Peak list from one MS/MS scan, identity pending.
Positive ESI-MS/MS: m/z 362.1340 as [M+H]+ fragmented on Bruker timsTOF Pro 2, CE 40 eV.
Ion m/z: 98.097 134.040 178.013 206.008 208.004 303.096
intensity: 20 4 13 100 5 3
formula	C18H20FN3O2S
smiles	CC(=O)NCC1CCN(C(=O)c2csc(-c3ccc(F)cc3)n2)CC1
